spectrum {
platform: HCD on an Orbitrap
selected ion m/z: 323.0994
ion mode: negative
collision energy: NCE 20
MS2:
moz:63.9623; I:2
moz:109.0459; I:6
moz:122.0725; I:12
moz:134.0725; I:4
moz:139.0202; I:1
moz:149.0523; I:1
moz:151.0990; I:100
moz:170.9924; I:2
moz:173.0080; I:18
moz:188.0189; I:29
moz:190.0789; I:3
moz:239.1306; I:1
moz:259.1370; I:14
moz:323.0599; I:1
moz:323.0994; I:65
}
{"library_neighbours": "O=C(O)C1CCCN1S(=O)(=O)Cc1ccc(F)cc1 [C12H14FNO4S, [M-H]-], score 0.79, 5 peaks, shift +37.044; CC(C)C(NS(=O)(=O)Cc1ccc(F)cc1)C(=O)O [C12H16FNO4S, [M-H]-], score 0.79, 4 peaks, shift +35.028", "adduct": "[M-H]-", "candidate_formulas": "C12H20O10 (+3.2 ppm), C14H17FN4O2S (+3.2 ppm), C8H19F3N4O4S (-3.8 ppm); 29 CHNOPSFCl formulas within 5 ppm", "formula": "C14H17FN4O2S", "fragments": "188.0189 C7H7FNO2S-, 173.0080 C7H6FO2S-, 151.0990 C7H11N4-", "groups": "sulfonamide, benzene ring, pyrrolidine, aryl fluoride", "smiles": "Cc1nc(C2CCCN2S(=O)(=O)Cc2cccc(F)c2)n[nH]1", "name": "3-{1-[(3-FLUOROPHENYL)METHANESULFONYL]PYRROLIDIN-2-YL}-5-METHYL-4H-1,2,4-TRIAZOLE"}
